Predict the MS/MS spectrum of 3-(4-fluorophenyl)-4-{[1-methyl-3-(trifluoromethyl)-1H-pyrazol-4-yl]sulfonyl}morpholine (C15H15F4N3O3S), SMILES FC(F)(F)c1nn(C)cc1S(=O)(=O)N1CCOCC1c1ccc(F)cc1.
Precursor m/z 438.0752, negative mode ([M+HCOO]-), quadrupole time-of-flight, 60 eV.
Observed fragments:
Ion m/z, intensity, annotation
109.021, 0.25, C5H2FN2-
134.009, 0.25, 
149.025, 0.22, 
149.033, 1.00, C5H4F3N2-
149.040, 0.40, C9H6FO-
Collision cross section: 182.8
